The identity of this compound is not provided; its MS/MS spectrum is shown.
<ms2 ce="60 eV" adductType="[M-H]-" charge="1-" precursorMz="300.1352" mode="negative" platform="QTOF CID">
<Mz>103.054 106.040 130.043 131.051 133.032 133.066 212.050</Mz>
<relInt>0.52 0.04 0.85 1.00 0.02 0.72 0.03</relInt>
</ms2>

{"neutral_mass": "301.1426", "precursor_ion": "C16H18N3O3-", "formula": "C16H19N3O3", "groups": "amide, phenol, methoxy, benzene ring, pyrazole", "smiles": "COc1nn(C)cc1CNC(=O)C1CCc2cccc(O)c21", "name": "7-hydroxy-N-[(3-methoxy-1-methyl-1H-pyrazol-4-yl)methyl]-2,3-dihydro-1H-indene-1-carboxamide"}
